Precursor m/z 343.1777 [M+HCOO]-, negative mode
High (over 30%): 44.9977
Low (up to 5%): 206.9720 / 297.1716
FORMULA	C17H22N4O
GROUPS	amide, benzene ring
SMILES	c1(C2CCCC2)cn(-c2cccc(CNC(=O)CC)c2)nn1
INSTRUMENT	Orbitrap ID-X
COLLISION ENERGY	NCE 20%
